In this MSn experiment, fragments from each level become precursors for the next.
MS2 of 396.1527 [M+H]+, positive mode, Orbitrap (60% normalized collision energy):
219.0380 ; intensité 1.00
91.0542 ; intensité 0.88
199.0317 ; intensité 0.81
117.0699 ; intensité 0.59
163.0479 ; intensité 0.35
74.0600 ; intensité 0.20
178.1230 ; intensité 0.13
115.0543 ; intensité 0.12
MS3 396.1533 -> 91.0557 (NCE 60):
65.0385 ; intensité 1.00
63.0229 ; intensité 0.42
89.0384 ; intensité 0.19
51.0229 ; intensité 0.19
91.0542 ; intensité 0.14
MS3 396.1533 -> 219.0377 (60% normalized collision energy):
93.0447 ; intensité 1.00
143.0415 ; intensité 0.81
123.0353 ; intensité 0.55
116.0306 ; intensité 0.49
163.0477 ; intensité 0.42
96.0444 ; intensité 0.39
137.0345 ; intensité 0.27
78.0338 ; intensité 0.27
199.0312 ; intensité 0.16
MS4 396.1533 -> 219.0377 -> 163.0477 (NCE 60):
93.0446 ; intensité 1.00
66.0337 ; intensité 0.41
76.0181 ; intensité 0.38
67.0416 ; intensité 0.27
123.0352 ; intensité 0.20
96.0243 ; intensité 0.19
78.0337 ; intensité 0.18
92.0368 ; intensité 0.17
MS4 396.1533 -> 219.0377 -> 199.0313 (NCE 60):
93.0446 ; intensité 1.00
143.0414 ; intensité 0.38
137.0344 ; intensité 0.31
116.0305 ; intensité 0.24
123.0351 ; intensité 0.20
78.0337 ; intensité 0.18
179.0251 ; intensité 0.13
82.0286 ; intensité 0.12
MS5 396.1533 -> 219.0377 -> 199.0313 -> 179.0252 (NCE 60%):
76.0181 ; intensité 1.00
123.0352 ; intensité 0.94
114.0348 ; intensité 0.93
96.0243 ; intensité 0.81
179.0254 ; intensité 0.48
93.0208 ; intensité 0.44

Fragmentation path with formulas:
C19H21F3N3O3+ -(C11H15NO)-> C8H6F3N2O2+ -(C2O2)-> C6H6F3N2+
C19H21F3N3O3+ -(C11H15NO)-> C8H6F3N2O2+ -(FH)-> C8H5F2N2O2+ -(FH)-> C8H4FN2O2+
1. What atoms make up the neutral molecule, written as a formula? C19H20F3N3O3
2. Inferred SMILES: O=C(Nc1cccn(CC(F)(F)F)c1=O)N1CCOC(Cc2ccccc2)C1
